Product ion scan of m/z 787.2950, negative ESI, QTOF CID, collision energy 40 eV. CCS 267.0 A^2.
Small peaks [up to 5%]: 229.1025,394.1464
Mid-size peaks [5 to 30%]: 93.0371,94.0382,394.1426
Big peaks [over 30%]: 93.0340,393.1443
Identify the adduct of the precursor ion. [2M-H]-
Top-ranked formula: C20H21F3N2O3
What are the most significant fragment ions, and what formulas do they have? 93.0340 C6H5O-
Which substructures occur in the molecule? carboxylic acid, tertiary amine, aniline nitrogen, benzene ring, piperazine, trifluoromethyl
Structure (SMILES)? O=C(O)c1ccccc1OCCN1CCN(c2cccc(C(F)(F)F)c2)CC1
